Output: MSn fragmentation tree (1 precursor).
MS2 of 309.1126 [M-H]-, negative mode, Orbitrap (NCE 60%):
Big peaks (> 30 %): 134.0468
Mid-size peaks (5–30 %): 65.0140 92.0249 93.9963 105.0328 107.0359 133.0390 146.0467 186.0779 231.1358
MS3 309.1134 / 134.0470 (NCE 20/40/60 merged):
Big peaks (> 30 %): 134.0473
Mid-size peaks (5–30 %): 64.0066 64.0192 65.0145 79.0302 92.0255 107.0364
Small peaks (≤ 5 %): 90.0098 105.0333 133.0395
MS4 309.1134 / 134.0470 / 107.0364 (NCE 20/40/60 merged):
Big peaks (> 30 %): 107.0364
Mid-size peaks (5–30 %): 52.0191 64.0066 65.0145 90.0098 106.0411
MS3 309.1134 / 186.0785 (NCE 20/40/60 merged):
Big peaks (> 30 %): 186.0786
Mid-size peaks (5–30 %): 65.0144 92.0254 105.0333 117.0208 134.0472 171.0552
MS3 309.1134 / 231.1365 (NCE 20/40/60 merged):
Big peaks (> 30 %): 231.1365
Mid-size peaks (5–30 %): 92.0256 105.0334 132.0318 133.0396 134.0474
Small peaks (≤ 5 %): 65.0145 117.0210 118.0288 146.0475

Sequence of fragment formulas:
C12H17N6O2S-, minus C7H13NO2S gives C5H4N5-, minus CHN gives C4H3N4-
C12H17N6O2S-, minus C3H9NO2S gives C9H8N5-
C12H17N6O2S-, minus CH2O2S gives C11H15N6-
Predicted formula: C12H18N6O2S. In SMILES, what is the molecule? CS(=O)(=O)N1CCC(CNc2ncnc3[nH]ncc23)CC1.
